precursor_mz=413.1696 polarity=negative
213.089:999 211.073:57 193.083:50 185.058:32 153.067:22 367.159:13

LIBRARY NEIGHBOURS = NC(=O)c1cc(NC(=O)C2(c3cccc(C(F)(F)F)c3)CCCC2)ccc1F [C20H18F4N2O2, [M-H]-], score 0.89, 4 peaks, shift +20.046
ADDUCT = [M+HCOO]-
CANDIDATE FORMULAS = C14H29FN4O2S2 (-0.5 ppm), C19H23F3N2O2 (+0.6 ppm), C20H27F2O2P (-0.7 ppm), C12H26FN6O4P (-6.3 ppm), C14H30ClN4O3P (-8.2 ppm); 67 CHNOPSFCl formulas within 10 ppm
FORMULA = C19H23F3N2O2
SMILES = O=C(NCCNC(=O)C1(c2cccc(C(F)(F)F)c2)CCCC1)C1CC1
NAME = N-[2-(cyclopropylformamido)ethyl]-1-[3-(trifluoromethyl)phenyl]cyclopentane-1-carboxamide
INSTRUMENT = Bruker timsTOF Pro 2
COLLISION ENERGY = 40 eV
CCS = 194.5
